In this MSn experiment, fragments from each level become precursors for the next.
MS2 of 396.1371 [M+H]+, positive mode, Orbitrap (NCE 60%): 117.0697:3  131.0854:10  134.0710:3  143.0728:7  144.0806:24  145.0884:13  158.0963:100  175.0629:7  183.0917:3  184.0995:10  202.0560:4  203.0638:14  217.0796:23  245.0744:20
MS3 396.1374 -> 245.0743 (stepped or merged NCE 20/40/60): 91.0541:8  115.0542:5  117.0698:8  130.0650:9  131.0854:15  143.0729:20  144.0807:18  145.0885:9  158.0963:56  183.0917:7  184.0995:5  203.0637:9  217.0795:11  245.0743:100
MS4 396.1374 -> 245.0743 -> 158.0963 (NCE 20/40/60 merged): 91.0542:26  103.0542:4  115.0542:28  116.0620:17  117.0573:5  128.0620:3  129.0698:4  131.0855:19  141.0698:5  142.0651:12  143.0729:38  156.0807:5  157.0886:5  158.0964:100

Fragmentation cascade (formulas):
C21H22N3O3S+ -(C8H9NO2)-> C13H13N2OS+
Formula	C21H21N3O3S
Smiles	Cc1c(C)cccc1-n1ccnc1SCC(=O)Nc1ccc2c(c1)OCCO2
